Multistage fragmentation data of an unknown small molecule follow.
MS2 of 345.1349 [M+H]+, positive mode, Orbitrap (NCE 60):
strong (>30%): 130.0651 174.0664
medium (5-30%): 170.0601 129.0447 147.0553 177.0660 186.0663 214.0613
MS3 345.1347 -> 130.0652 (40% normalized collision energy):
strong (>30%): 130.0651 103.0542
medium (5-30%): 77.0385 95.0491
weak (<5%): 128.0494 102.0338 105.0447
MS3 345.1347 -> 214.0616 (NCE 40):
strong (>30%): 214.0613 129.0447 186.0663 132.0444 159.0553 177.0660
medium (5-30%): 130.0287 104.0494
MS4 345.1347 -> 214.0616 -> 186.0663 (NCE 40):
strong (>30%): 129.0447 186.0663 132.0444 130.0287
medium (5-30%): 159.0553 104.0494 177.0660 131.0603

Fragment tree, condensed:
C20H17N4O2+ -(C11H9N3O2)-> C9H8N+
C20H17N4O2+ -(C9H9N)-> C11H8N3O2+ -(CO)-> C10H8N3O+
Formula: C20H16N4O2
Smiles: O=C1NCc2nc3ccccc3c(=O)n2C1Cc1c[nH]c2ccccc12
Name: Glyantrypine
